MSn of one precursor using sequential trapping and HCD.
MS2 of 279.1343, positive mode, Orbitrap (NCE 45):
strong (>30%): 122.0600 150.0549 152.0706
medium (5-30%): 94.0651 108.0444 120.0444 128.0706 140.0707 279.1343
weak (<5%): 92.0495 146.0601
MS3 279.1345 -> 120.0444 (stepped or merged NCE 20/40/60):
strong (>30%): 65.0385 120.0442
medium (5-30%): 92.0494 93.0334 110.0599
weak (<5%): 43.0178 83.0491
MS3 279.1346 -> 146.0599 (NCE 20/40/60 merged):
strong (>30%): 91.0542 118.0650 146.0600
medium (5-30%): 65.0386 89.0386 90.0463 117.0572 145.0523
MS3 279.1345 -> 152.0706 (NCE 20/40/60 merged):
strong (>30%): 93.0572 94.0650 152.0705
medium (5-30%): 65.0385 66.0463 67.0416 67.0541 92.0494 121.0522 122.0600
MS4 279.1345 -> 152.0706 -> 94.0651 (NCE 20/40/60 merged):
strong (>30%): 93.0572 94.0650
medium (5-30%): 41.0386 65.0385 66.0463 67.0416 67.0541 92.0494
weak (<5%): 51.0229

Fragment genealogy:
C14H19N2O4+ -(C7H13NO3)-> C7H6NO+
C14H19N2O4+ -(C5H11NO3)-> C9H8NO+
C14H19N2O4+ -(C6H9NO2)-> C8H10NO2+ -(C2H2O2)-> C6H8N+
1. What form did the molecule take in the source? [M+H]+
2. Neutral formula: C14H18N2O4
3. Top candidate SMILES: COCc1cncc(C(=O)N2CCCC(C(=O)O)C2)c1
